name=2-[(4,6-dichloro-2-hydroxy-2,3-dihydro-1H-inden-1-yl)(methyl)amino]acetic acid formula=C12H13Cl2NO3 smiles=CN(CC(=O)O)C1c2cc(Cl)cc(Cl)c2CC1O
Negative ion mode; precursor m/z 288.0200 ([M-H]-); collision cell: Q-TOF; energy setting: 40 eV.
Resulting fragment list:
Ion m/z       Intensity [%] ion
-----------------------------------------
88.040        11            C3H6NO2-
182.977       22            C9H5Cl2-
209.988       100           C10H6Cl2N-
CCS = 164.1
